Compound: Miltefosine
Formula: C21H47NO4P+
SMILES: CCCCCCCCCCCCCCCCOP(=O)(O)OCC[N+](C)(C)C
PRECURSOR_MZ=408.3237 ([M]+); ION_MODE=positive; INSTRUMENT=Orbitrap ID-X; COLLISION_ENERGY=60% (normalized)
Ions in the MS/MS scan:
|Product m/z|Abund [%]|
|-----|-----|
|45.033|5|
|56.049|3|
|57.070|3|
|60.081|22|
|71.073|18|
|86.096|100|
|98.984|16|
|104.107|4|
|125.000|90|
|184.074|16|
